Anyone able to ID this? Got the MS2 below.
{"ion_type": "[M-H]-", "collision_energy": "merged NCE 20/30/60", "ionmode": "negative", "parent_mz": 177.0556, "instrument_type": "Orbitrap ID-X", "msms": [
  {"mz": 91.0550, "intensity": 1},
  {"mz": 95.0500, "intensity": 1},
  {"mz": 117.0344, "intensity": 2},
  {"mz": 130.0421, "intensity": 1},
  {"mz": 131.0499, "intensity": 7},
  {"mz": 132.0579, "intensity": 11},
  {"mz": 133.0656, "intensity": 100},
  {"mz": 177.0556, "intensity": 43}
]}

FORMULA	C10H10O3
SMILES	c12ccc(O)cc1C(=O)OC2CC
NAME	3-ethyl-6-hydroxyphthalide
REPORTED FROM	Curvularia lunata
